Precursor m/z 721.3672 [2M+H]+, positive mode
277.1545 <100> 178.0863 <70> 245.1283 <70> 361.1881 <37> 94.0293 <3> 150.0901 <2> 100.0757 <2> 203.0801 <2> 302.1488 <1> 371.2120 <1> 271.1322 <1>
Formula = C18H24N4O4
Fragments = 277.1545 C15H21N2O3+, 245.1283 C14H17N2O2+, 178.0863 C10H12NO2+, 94.0293 C5H4NO+
Rdbe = 9
Smiles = COC1CC(c2nnc(C)o2)N(C(=O)c2cc(O)nc(CC(C)C)c2)C1
Instrument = Bruker timsTOF Pro 2
Collision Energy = 60 eV
Ccs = 268.9
